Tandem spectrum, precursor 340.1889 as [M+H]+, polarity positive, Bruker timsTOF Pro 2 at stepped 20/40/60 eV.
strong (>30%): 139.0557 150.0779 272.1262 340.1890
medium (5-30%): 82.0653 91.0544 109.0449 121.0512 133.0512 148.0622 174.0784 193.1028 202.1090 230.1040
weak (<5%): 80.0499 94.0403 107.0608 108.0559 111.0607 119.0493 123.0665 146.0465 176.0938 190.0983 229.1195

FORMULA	C17H21N7O
SMILES	c1cc2nncn2nc1N1CCC(c2nc(C3CCCC3)no2)CC1
NAME	4-(3-cyclopentyl-1,2,4-oxadiazol-5-yl)-1-{[1,2,4]triazolo[4,3-b]pyridazin-6-yl}piperidine
